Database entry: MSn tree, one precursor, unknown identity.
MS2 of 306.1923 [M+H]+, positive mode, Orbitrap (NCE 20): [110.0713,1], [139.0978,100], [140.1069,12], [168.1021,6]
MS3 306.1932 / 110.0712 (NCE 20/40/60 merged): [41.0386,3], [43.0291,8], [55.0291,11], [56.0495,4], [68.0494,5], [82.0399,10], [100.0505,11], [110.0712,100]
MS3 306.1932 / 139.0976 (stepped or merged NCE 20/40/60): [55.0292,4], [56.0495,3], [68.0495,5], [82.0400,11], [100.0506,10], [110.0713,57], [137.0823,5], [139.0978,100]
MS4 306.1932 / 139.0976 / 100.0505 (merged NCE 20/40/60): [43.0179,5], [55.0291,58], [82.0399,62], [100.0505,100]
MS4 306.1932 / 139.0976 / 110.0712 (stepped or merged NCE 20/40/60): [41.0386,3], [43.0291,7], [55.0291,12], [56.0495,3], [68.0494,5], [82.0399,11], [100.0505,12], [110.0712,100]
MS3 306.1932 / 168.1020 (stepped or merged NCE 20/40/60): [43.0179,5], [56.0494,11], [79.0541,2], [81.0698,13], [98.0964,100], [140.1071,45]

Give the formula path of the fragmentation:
C15H24N5O2+, minus C10H16N2O2 gives C5H8N3+
C15H24N5O2+, minus C9H13NO2 gives C6H11N4+, minus CH3N gives C5H8N3+
C15H24N5O2+, minus C6H10N4 gives C9H14NO2+
Chemical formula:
C15H23N5O2
Predicted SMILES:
CC(=O)NC1(C(=O)N2CCC(c3ncn[nH]3)C2)CCCCC1
